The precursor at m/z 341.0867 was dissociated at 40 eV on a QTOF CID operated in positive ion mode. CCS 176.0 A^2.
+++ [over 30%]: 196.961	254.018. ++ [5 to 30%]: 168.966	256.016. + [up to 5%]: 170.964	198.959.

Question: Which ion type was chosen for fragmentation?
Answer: [M+H]+
Question: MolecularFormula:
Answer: C15H21BrN2O2
Question: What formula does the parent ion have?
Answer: C15H22BrN2O2+
Question: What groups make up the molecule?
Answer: amide; tertiary amine; benzene ring; morpholine; aryl bromide
Question: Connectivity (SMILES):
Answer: Cc1cc(Br)cc(C(=O)N(C)CCN2CCOCC2)c1
